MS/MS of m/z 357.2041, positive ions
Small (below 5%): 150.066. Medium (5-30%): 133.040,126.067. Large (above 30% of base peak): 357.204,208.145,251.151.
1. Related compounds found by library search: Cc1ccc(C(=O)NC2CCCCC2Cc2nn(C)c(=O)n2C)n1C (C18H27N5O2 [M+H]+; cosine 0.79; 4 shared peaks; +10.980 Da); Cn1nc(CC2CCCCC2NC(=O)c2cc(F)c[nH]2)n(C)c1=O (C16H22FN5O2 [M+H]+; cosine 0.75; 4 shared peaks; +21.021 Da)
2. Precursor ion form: [M+H]+
3. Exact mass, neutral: 356.1961
4. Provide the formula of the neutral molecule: C18H24N6O2
5. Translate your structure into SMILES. Cn1c(C#N)ccc1C(=O)NC1CCCCC1Cc1nn(C)c(=O)n1C
6. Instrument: Bruker timsTOF Pro 2
7. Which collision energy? 20 eV
8. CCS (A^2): 192.3
